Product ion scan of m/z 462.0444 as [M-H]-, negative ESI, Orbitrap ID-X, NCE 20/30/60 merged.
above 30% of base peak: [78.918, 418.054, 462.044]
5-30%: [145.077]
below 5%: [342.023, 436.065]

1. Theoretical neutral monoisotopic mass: 463.0532
2. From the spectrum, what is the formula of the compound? C23H18BrN3O3
3. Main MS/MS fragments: 418.054 C22H17BrN3O-, 342.023 C16H13BrN3O-, 145.077 C9H9N2-, 78.918 Br-
4. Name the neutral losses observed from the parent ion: CO2 (carbon dioxide) to 418.054
5. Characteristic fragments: 78.918 = bromide
6. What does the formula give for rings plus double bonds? 16
7. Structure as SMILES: C(#N)C(=Cc1cc(C)n(-c2ccc(C(=O)O)cc2)c1C)C(=O)Nc1cccc(Br)c1
